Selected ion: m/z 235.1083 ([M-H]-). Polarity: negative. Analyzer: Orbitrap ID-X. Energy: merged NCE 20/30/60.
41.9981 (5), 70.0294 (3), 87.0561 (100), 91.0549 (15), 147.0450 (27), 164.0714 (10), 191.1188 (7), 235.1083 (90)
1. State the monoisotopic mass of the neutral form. 236.1161
2. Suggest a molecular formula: C12H16N2O3
3. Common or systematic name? Ala-phe
4. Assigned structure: CC(N)C(=O)NC(Cc1ccccc1)C(=O)O
